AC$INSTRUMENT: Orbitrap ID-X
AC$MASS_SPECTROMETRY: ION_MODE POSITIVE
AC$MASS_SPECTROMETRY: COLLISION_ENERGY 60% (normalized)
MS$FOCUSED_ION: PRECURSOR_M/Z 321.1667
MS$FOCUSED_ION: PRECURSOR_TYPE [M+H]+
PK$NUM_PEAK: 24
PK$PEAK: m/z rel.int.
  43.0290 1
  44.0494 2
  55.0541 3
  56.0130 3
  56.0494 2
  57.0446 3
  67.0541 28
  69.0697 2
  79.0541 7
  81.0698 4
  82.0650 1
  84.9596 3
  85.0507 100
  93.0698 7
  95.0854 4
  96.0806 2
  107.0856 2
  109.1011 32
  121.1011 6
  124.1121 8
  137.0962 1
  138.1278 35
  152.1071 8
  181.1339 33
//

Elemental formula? C14H20N6O3
Proposed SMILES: CCC1CCC2(CC1)NC(=O)N(CC(=O)Nc1ncn[nH]1)C2=O
